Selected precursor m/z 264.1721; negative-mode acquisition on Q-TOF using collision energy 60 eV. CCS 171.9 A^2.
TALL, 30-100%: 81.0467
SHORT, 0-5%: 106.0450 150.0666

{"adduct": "[M-H]-", "neutral_mass": "265.1790", "precursor_ion": "C14H22N3O2-", "fragments": "81.0467 C4H5N2-", "formula": "C14H23N3O2", "rdbe": "5", "groups": "amide, imidazole", "smiles": "Cc1nc(C(=O)NCC2CCOC2C(C)(C)C)c[nH]1"}
